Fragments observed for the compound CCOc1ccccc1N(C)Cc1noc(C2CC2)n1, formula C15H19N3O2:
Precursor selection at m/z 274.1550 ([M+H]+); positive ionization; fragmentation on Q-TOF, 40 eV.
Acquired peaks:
DOMINANT, 30-100%: 134.061 [C8H8NO+]
INTERMEDIATE, 5-30%: 136.076 [C8H10NO+], 149.084 [C9H11NO+], 164.108 [C10H14NO+]
MINOR, 0-5%: 120.081 [C8H10N+], 122.061 [C7H8NO+], 148.076 [C9H10NO+]
CCS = 163.9
